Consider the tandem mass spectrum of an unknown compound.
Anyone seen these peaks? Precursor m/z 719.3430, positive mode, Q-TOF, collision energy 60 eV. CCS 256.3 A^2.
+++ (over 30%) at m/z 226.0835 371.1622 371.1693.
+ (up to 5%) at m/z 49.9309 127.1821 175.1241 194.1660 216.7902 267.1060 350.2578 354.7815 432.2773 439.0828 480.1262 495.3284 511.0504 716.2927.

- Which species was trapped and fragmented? [2M+Na]+
- Which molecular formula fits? C18H22F2N4O
- Tentative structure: Cn1ncnc1CCCNC(=O)C1(c2ccc(F)cc2F)CCCC1
- Record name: 1-(2,4-difluorophenyl)-N-[3-(1-methyl-1H-1,2,4-triazol-5-yl)propyl]cyclopentane-1-carboxamide
